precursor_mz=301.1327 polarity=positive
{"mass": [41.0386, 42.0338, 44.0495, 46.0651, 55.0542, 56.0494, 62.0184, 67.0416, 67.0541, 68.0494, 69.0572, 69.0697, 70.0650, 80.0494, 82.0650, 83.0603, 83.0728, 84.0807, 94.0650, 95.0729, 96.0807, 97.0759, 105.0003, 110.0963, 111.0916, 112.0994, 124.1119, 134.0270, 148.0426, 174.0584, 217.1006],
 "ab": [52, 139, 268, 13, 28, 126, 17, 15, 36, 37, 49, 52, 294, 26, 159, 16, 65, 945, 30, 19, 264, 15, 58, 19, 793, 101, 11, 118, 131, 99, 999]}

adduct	[M+H]+
candidate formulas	C12H20N4O3S (-0.6 ppm), C12H26ClO4P (-1.0 ppm), C13H13FN8 (+2.3 ppm), C12H18ClFN6 (-3.8 ppm); 18 CHNOPSFCl formulas within 5 ppm
formula	C12H20N4O3S
smiles	Cc1nnc(CN2CCCC(NS(=O)(=O)C3CC3)C2)o1
instrument	Orbitrap ID-X
collision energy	NCE 60%
